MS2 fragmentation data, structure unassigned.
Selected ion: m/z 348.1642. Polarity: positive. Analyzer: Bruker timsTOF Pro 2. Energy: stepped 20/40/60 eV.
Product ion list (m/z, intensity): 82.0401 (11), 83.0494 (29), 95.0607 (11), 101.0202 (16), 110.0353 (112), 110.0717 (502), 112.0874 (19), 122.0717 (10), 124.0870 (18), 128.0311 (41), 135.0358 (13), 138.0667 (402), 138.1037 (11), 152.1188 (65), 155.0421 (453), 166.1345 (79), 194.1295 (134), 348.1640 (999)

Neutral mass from [M+H]+: 348.1642 - 1.0073 = 347.1569 Da.
formula_candidates=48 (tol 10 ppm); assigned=C17H19F2N5O; error=+3.3 ppm; rdbe=10
Fragment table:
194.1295 C10H16N3O+, loss of C7H4F2N2
155.0421 C7H5F2N2+, loss of C10H15N3O
138.0667 C6H8N3O+, loss of C11H12F2N2
110.0717 C5H8N3+, loss of C12H12F2N2O
110.0353 C4H4N3O+, loss of C13H16F2N2
Annotation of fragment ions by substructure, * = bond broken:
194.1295 *C(C(=O)Nc1cnn(CC)c1)C(C)C
155.0421 *n1cnc2cc(F)c(F)cc21
138.0667 *C(=O)Nc1cnn(CC)c1
110.0717 *Nc1cnn(CC)c1
Compound: CCn1cc(NC(=O)C(C(C)C)n2cnc3cc(F)c(F)cc32)cn1; Formula: C17H19F2N5O
Stereochemistry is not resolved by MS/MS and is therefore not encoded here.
